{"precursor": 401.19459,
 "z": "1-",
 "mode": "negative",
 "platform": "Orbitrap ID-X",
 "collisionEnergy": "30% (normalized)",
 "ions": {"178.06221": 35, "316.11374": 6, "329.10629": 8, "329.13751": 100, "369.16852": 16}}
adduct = [M-H]-
formula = C19H26N6O4
smiles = COCCCn1c(C(=O)NCCCn2ccnc2)cc2c(=O)n(C)c(=O)n(C)c21
